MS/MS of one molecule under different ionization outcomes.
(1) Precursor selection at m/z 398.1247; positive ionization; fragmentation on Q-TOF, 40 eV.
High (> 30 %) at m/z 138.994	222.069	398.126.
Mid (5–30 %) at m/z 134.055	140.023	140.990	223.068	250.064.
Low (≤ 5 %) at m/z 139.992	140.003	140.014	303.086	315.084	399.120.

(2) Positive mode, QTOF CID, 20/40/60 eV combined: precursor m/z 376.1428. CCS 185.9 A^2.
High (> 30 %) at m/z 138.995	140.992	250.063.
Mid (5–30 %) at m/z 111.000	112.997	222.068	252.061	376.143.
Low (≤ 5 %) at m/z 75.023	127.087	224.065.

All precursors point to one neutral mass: 375.1355 from 398.1247 as [M+Na]+, 375.1355 from 376.1428 as [M+H]+.
1. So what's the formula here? C19H22ClN3O3
2. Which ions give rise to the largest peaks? from the [M+H]+ precursor, 250.063 C13H13ClNO2+; 222.068 C12H13ClNO+; 138.995 C7H4ClO+; 127.087 C6H11N2O+; 111.000 C6H4Cl+
3. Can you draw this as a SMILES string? Cc1cc(CN(C)C(=O)C2CCCN(C(=O)c3ccc(Cl)cc3)C2)no1
